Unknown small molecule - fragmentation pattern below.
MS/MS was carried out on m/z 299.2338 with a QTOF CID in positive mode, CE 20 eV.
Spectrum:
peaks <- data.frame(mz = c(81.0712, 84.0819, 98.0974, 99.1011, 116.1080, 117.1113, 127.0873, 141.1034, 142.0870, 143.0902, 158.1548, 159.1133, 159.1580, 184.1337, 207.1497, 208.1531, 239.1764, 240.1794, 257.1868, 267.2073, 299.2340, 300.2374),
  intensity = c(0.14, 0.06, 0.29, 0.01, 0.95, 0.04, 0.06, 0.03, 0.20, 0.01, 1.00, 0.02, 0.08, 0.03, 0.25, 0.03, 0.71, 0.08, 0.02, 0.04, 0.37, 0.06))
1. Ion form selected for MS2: [M+H]+
2. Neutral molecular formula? C16H30N2O3
3. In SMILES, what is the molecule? COC1CCC(NC(=O)NC2CCC(OC(C)C)CC2)C1
